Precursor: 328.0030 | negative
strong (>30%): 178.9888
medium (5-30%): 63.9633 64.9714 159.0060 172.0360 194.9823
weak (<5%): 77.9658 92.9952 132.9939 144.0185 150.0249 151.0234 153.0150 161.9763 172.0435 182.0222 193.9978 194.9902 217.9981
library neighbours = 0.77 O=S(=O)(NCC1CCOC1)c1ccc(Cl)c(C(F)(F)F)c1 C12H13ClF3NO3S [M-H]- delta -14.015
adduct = [M-H]-
neutral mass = 329.0100
candidate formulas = C11H11ClF3NO3S (+0.8 ppm), C15H8FN3OS2 (+3.0 ppm), C14H5ClFN5O2 (-4.0 ppm), C14H4FN3O6 (+5.7 ppm); 92 CHNOPSFCl formulas within 10 ppm
formula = C11H11ClF3NO3S
smiles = O=S(=O)(NC1CCOC1)c1ccc(Cl)c(C(F)(F)F)c1
name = 4-chloro-N-(oxolan-3-yl)-3-(trifluoromethyl)benzene-1-sulfonamide
instrument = Bruker timsTOF Pro 2
collision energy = 60 eV
ccs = 163.2
